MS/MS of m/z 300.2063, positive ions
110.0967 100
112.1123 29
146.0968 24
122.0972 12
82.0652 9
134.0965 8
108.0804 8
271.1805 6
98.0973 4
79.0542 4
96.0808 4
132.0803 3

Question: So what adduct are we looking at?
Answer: [M+H]+
Question: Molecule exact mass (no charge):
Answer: 299.1998
Question: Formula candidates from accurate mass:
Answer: C8H23F2N9O (-1.1 ppm), C18H25N3O (-2.5 ppm), C17H30ClNO (-8.6 ppm); 10 CHNOPSFCl formulas within 10 ppm
Question: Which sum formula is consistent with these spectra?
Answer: C18H25N3O
Question: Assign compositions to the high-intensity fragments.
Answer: 146.0968 C10H12N+, 122.0972 C8H12N+, 112.1123 C7H14N+, 110.0967 C7H12N+, 82.0652 C5H8N+
Question: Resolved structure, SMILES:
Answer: CC1Cc2ccccc2N1C(=O)CNC1(C2CCNC2)CC1
Question: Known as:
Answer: 1-(2-methyl-2,3-dihydro-1H-indol-1-yl)-2-{[1-(pyrrolidin-3-yl)cyclopropyl]amino}ethan-1-one
Question: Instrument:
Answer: Bruker timsTOF Pro 2
Question: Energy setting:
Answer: 40 eV
Question: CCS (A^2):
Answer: 177.7
